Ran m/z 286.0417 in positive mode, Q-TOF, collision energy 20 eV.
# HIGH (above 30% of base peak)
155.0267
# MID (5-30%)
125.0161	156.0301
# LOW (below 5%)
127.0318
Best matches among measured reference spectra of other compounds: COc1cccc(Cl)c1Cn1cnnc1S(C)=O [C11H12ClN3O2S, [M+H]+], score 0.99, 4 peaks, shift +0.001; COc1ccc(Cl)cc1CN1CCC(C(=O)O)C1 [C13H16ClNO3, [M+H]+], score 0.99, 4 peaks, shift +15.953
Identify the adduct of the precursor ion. [M+H]+
Which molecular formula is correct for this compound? C11H12ClN3O2S
Proposed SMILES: S(C)(=O)c1nncn1Cc1cc(Cl)ccc1OC
